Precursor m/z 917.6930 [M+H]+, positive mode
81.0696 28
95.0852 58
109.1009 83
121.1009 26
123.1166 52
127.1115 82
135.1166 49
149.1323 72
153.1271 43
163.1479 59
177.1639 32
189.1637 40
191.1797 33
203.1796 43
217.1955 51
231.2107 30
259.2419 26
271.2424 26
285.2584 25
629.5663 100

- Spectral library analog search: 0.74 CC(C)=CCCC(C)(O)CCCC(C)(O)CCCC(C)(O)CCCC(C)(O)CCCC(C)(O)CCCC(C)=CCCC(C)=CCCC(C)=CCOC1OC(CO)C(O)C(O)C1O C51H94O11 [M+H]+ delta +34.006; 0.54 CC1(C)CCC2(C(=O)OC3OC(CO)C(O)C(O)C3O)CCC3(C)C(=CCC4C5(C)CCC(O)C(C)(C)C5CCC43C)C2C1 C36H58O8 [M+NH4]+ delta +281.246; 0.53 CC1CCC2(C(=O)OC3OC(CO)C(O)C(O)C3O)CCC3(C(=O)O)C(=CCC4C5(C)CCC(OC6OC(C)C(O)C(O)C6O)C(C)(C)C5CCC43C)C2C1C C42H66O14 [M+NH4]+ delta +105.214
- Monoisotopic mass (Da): 916.6851
- Which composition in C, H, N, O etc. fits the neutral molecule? C51H96O13
- Substructure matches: alcohol; glycoside; prenyl
- Please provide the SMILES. CC(C)=CCCC(C)(O)CCCC(C)(O)CCCC(C)(O)CCCC(C)(O)CCCC(C)(O)CCCC(C)(O)C(O)CCC(C)=CCCC(C)=CCOC1OC(CO)C(O)C(O)C1O
- MS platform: Orbitrap ID-X
- Energy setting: 20% (normalized)
